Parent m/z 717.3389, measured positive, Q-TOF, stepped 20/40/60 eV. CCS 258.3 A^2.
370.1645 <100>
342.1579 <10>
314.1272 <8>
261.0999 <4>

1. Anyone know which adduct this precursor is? [2M+Na]+
2. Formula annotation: C20H21N5O
3. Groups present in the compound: amide; benzene ring; pyridine; pyrrolidine
4. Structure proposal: O=C(c1cccc2cccnc12)N1CCCC1Cn1cc(C2CC2)nn1
5. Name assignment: 8-[(2S)-2-[(4-cyclopropyl-1H-1,2,3-triazol-1-yl)methyl]pyrrolidine-1-carbonyl]quinoline
